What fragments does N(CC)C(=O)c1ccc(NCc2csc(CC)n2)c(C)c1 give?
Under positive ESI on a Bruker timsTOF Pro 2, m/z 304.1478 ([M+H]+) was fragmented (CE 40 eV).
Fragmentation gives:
peak_mz = { 70.994, 106.065, 126.037, 134.060, 244.068, 259.090 };
h = { 27, 3, 100, 14, 3, 17 };
Collision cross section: 179.6
